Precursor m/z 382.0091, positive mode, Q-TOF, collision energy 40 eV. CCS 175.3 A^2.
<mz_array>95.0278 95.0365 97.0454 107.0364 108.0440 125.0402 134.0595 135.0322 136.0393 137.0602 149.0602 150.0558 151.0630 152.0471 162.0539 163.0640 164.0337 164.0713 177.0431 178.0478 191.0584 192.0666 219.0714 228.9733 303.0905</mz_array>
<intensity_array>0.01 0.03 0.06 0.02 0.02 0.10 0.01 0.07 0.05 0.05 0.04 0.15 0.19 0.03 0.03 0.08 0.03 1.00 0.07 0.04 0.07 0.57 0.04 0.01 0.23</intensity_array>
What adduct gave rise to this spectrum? [M+H]+
So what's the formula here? C16H13BrFNO4
Give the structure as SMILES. c1(F)ccccc1OCC(=O)Nc1cc2c(cc1Br)OCCO2
